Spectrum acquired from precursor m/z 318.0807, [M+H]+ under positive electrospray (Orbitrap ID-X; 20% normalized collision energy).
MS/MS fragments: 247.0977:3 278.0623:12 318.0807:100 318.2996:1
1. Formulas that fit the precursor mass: C17H11N5S (-0.3 ppm), C8H17ClFN5O3S (+3.0 ppm), C14H9F2N5O2 (+3.1 ppm), C19H12ClN3 (+4.6 ppm); 27 CHNOPSFCl formulas within 5 ppm
2. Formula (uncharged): C17H11N5S
3. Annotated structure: N#CCSc1nc2ccccc2c2nc(-c3ccccc3)nn12
